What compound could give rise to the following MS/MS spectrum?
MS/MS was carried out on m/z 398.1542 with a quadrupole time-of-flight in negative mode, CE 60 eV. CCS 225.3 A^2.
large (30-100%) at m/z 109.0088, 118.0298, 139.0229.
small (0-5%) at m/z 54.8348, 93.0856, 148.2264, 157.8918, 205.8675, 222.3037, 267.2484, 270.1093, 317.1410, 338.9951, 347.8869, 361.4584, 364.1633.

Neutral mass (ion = [M-H]-): 398.1542 + 1.0073 = 399.1615 Da.
Neutral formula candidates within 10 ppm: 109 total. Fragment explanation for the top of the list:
C21H25N3O3S -0.5 ppm, 91%
C11H23F2N9O3S +0.5 ppm, 91%
C16H26ClN7OS +1.7 ppm, 91%
Candidates C21H25N3O3S and C11H23F2N9O3S explain the spectrum equally; C21H25N3O3S is correct (-0.5 ppm, RDBE 11).
Reading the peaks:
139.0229 C7H7OS-, loss of C14H17N3O2
118.0298 C7H4NO-, loss of C14H20N2O2S
Answer: C21H25N3O3S, O=C(NCCN1CCCC1)c1ccc(NC(=O)c2cc3c(s2)CCOC3)cc1
